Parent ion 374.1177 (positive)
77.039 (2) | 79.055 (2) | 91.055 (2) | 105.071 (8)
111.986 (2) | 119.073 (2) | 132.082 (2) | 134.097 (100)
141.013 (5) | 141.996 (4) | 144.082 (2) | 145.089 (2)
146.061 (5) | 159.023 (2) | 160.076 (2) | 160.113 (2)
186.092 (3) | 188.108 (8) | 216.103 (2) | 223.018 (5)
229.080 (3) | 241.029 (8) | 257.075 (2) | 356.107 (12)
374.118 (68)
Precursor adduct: [M+H]+. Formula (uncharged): C18H19N3O4S. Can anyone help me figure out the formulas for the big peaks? 356.107 C18H18N3O3S+; 188.108 C12H14NO+; 146.061 C9H8NO+; 141.996 C5H4NO2S+; 141.013 C5H5N2OS+; 134.097 C9H12N+; 105.071 C8H9+. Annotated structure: Cc1cccc(N2CC(C(=O)NCc3nc(C(=O)O)cs3)CC2=O)c1C. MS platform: Bruker timsTOF Pro 2. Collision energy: stepped 20/40/60 eV. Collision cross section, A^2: 181.7.
